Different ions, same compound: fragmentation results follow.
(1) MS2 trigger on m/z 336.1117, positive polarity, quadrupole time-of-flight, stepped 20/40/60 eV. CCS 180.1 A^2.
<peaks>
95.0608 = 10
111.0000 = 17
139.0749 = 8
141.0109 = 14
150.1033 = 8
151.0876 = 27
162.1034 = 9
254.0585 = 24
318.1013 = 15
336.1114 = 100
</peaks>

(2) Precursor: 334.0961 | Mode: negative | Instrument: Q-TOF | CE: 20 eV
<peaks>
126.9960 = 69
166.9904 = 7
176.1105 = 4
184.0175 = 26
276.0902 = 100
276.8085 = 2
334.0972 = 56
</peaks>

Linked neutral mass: 335.1044 from 336.1117 as [M+H]+; 335.1034 from 334.0961 as [M-H]-
FORMULA: C16H18ClN3O3
FRAGMENTS: from the [M+H]+ precursor, 318.1013 C16H17ClN3O2+; 254.0585 C12H13ClNO3+; 141.0109 C7H6ClO+; 111.0000 C6H4Cl+; 95.0608 C5H7N2+
SMILES: Cn1nccc1C1OCCC1NC(=O)COc1ccc(Cl)cc1
